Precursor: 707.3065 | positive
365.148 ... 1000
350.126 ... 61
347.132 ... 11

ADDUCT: [2M+Na]+
NEUTRAL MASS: 342.1580
FORMULA: C19H22N2O4
PRECURSOR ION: C38H44N4NaO8+
FRAGMENTS: 365.148 C19H22N2NaO4+
INSTRUMENT: Bruker timsTOF Pro 2
COLLISION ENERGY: 60 eV
CCS: 255.2
